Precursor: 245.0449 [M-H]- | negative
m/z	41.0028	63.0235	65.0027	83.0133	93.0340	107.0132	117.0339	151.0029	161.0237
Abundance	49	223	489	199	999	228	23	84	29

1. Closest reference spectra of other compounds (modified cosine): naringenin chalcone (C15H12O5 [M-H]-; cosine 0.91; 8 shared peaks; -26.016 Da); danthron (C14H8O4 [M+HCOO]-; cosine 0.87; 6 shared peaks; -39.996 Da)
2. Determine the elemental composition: C13H10O5
3. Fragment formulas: 107.0132 C6H3O2-, 93.0340 C6H5O-, 63.0235 C5H3-
4. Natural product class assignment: Polyketides > Phloroglucinols > Acyl phloroglucinols
5. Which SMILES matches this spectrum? O=C(c1ccc(O)cc1)c1c(O)cc(O)cc1O
6. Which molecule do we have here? iriflophenone
7. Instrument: Orbitrap ID-X
8. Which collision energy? 60% (normalized)
